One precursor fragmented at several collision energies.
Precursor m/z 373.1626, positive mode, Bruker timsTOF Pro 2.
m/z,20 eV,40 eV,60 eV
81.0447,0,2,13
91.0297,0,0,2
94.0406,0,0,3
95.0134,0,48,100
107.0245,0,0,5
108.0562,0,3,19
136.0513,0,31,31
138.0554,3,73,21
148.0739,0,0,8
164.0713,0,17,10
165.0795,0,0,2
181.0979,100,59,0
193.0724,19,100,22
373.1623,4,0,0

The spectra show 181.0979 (C9H13N2O2+) as the strongest signal at low energy, with 95.0134 (C5H3O2+) taking its place at high energy.
Q: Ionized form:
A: [M+H]+
Q: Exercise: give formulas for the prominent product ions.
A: 193.0724 C8H9N4O2+; 181.0979 C9H13N2O2+; 164.0713 C9H10NO2+; 138.0554 C7H8NO2+; 95.0134 C5H3O2+; 81.0447 C4H5N2+
Q: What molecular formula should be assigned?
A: C17H20N6O4
Q: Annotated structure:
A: Cn1c(=O)c2[nH]c(CN3CCN(C(=O)c4ccco4)CC3)nc2n(C)c1=O
